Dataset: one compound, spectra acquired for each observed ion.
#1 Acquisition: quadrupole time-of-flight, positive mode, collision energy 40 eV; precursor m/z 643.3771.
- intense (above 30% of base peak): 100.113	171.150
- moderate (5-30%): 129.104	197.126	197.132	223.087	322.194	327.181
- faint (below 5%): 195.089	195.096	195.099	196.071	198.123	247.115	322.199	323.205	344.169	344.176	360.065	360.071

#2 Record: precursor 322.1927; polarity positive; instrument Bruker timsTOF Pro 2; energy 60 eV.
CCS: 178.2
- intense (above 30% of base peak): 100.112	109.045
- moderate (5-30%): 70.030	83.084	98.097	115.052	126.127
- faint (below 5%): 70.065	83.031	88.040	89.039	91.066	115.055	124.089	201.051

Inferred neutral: 321.1849 from 643.3771 as [2M+H]+; 321.1854 from 322.1927 as [M+H]+
1. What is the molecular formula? C17H24FN3O2
2. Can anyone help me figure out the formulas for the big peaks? from the [2M+H]+ precursor, 223.087 C11H12FN2O2+, 171.150 C9H19N2O+, 100.113 C6H14N+
3. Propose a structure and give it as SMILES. CC(NC(=O)NCc1cccc(F)c1)C(=O)N1CCCCC1C
